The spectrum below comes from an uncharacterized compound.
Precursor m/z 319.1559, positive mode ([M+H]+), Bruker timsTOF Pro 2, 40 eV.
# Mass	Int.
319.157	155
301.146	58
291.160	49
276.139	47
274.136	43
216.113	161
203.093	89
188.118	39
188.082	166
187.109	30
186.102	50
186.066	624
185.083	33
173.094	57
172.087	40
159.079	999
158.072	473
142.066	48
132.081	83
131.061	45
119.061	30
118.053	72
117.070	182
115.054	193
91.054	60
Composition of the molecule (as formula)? C19H18N4O. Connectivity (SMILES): Cc1nnc(-c2ccc(C(=O)NC3(c4ccccc4)CC3)cc2)[nH]1. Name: 4-(5-methyl-4H-1,2,4-triazol-3-yl)-N-(1-phenylcyclopropyl)benzamide.
